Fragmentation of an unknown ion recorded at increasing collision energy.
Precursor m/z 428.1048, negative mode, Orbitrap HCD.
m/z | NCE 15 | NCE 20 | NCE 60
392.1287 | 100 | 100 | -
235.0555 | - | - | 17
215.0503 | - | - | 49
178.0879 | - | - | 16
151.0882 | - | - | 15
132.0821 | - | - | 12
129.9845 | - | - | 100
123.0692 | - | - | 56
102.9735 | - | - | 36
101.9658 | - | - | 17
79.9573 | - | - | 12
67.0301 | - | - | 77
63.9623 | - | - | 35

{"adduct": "[M+Cl]-", "fragments": "392.1287 C18H22N3O5S-, 235.0555 C11H11N2O2S-, 178.0879 C10H12NO2-, 151.0882 C8H11N2O-, 132.0821 C9H10N-, 79.9573 O3S-, 67.0301 C3H3N2-, 63.9623 O2S-", "formula": "C18H23N3O5S", "smiles": "CN(c1cccc(CCC(=O)O)c1)S(=O)(=O)c1cnn(C2CCOCC2)c1"}
